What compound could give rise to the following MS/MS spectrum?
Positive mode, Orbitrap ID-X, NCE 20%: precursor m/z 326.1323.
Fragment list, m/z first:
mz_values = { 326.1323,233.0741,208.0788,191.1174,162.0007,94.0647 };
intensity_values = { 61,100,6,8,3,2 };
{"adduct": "[M+H]+", "formula": "C18H19N3OS", "rdbe": "11", "name": "N-phenyl-N'-[4-(1-pyrrolidinylcarbonyl)phenyl]thiourea", "smiles": "O=C(c1ccc(NC(=S)Nc2ccccc2)cc1)N1CCCC1"}
